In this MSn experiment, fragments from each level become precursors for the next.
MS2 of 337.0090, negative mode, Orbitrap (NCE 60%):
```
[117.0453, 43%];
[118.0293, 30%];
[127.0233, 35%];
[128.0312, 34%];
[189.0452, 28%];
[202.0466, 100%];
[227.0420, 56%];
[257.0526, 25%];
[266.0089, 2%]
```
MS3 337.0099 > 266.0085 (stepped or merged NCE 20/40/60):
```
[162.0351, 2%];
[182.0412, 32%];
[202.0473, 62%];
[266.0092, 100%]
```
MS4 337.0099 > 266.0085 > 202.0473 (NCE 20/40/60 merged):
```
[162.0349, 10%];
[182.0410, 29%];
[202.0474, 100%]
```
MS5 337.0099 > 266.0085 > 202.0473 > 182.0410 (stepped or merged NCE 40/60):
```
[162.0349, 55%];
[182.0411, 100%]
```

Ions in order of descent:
C14H7F2N2O4S- -(C2HNO2)-> C12H6F2NO2S-
What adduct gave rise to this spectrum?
[M-H]-
Which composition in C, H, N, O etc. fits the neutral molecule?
C14H8F2N2O4S
Enter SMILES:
O=S(=O)(Nc1cc(F)c(F)cc1C(=O)O)c1ccccc1C#N
